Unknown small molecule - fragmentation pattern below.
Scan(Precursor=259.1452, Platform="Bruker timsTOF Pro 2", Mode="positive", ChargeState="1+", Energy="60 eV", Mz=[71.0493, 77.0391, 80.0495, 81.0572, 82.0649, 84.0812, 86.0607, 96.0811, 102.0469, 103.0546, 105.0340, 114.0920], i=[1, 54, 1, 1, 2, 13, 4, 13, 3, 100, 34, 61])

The [M+H-H2O]+ assignment implies a neutral mass of 259.1452 + 17.0033 = 276.1485 Da.
We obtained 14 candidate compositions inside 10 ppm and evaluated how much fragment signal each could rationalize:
C8H20N8OS +1.5 ppm, 64%
C15H20N2O3 +4.0 ppm, 99%
C9H21N6O2P +7.7 ppm, 99%
C10H18F2N6O -9.2 ppm, 64%
C8H17FN8O2 +9.6 ppm, 99%
Parsimony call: C15H20N2O3 (+4.0 ppm, RDBE 7) beats C9H21N6O2P, which covers the fragments equally but needs more heteroatom kinds.
Identify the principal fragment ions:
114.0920 C6H12NO+, loss of C9H7NO
105.0340 C7H5O+, loss of C8H14N2O
103.0546 C8H7+, loss of C7H12N2O2
96.0811 C6H10N+, loss of C9H9NO2
86.0607 C4H8NO+, loss of C11H11NO
84.0812 C5H10N+, loss of C10H9NO2
77.0391 C6H5+, loss of C9H14N2O2; phenyl
ID: Cc1ccccc1OC(C)CNC(=O)C1CCC(=O)N1  FORMULA: C15H20N2O3
